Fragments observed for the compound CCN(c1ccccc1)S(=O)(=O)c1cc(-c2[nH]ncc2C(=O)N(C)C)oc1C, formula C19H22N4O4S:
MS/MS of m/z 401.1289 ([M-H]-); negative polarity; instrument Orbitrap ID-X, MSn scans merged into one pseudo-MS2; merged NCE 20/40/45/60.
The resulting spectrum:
172.0278	100	C9H4N2O2-
64.0066	83	C3N2-
164.0464	61
202.0620	54	C10H8N3O2-
145.0407	50	C8H5N2O-
217.0853	30	C11H11N3O2-
149.0230	26
65.0144	22	C3HN2-
50.0035	17	C3N-
115.0302	13	C7H3N2-
144.0329	13
401.1288	11	C19H21N4O4S-
143.0250	11	C8H3N2O-
93.0095	9	C4HN2O-
94.0298	7
128.0380	5
